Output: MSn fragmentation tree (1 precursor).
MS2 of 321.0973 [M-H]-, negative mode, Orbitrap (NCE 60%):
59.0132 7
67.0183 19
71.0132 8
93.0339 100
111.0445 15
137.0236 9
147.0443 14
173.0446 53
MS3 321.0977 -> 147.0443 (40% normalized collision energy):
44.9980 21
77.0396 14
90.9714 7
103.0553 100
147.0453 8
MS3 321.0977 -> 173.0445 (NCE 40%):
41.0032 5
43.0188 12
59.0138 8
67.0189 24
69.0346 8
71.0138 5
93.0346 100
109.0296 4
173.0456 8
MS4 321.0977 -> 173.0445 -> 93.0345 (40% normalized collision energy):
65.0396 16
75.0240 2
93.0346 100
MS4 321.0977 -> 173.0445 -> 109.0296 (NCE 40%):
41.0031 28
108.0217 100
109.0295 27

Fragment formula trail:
C16H17O7- -(C7H10O5)-> C9H7O2-
C16H17O7- -(C9H8O2)-> C7H9O5- -(CH4O4)-> C6H5O-
C16H17O7- -(C9H8O2)-> C7H9O5- -(CH4O3)-> C6H5O2-
Elemental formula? C16H18O7. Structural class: Organic oxygen compounds > Organooxygen compounds. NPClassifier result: Shikimates and Phenylpropanoids; Phenylpropanoids (C6-C3); Cinnamic acids and derivatives. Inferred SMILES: O=C(C=Cc1ccccc1)OC1C(O)CC(O)(C(=O)O)CC1O. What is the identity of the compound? 4-O-Cinnamoylquinic acid.
